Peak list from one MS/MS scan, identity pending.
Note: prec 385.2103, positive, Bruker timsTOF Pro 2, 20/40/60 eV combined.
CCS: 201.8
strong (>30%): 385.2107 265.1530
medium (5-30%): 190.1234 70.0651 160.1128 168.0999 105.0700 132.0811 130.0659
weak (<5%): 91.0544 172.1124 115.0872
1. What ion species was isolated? [M+H]+
2. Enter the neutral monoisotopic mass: 384.2025
3. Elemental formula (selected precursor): C20H28F3N2O2+
4. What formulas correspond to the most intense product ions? 265.1530 C12H20F3N2O+, 172.1124 C12H14N+, 168.0999 C7H13F3N+, 132.0811 C9H10N+, 115.0872 C5H11N2O+, 105.0700 C8H9+, 91.0544 C7H7+, 70.0651 C4H8N+
5. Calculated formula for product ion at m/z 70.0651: C4H8N+
6. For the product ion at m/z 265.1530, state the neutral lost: C8H8O
7. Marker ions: 91.0544 = benzyl/tropylium
8. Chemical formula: C20H27F3N2O2
9. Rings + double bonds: 7
10. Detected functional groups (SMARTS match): amide; tertiary amine; benzene ring; morpholine; trifluoromethyl
11. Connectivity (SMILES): CC1CN(CC(=O)NC2CCC(C(F)(F)F)CC2)CC(c2ccccc2)O1
